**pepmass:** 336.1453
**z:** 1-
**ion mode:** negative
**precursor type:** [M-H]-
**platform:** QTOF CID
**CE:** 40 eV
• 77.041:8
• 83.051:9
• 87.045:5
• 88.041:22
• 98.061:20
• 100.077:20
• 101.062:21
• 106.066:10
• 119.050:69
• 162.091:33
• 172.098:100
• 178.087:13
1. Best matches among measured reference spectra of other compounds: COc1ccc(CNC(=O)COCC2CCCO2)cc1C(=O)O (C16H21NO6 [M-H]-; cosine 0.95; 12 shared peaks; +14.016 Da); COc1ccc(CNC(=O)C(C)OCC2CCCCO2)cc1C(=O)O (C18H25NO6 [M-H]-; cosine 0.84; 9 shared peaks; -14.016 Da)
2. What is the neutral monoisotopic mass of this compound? 337.1525
3. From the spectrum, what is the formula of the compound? C17H23NO6
4. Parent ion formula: C17H22NO6-
5. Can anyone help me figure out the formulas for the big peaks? 178.087 C10H12NO2-, 172.098 C8H14NO3-, 162.091 C10H12NO-, 119.050 C8H7O-, 101.062 C5H9O2-, 100.077 C5H10NO-, 98.061 C5H8NO-, 88.041 C3H6NO2-
6. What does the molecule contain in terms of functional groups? carboxylic acid; amide; methoxy; benzene ring
7. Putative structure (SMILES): COc1ccc(CNC(=O)C(C)OCC2CCCO2)cc1C(=O)O
8. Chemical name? 2-methoxy-5-({2-[(oxolan-2-yl)methoxy]propanamido}methyl)benzoic acid
